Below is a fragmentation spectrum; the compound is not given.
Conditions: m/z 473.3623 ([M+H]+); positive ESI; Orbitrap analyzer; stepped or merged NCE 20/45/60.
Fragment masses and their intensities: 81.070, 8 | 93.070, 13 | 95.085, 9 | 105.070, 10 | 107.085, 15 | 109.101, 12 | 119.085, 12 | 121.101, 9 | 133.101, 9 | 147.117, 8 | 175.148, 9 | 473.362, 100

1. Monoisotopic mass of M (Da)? 472.3553
2. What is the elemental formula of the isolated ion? C30H49O4+
3. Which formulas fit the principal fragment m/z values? 109.101 C8H13+, 107.085 C8H11+, 93.070 C7H9+
4. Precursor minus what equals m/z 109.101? C22H36O4
5. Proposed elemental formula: C30H48O4
6. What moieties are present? ketone; alcohol; steroid-type tetracycle
7. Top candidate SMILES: CC(C(O)C=CC(C)(C)O)C1CCC2(C)C3C(=O)C=C4C(CCC(O)C4(C)C)C3(C)CCC12C
